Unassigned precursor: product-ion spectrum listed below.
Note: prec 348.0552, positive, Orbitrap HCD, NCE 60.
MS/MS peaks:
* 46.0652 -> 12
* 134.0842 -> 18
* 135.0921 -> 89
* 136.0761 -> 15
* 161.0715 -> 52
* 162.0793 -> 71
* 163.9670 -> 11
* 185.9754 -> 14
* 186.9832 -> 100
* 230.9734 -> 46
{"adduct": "[M]+", "formula": "C16H14Cl2N4O", "groups": "amide; aniline nitrogen; benzene ring; pyridine; imidazole; aryl chloride", "smiles": "CN(C)c1ccc(NC(=O)c2cn3cc(Cl)cc(Cl)c3n2)cc1"}
